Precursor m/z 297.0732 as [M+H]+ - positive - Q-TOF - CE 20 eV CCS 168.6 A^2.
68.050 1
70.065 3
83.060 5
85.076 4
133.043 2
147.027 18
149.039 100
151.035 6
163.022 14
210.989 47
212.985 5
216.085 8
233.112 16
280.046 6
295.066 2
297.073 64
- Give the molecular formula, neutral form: C13H16N2O2S2
- Which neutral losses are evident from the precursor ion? H3N (ammonia) to 280.046
- Which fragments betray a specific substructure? 70.065 = pyrrolinium (proline/pyrrolidine immonium)
- Identify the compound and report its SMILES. Cc1sc2ccccc2c1S(=O)(=O)N1CCC(N)C1
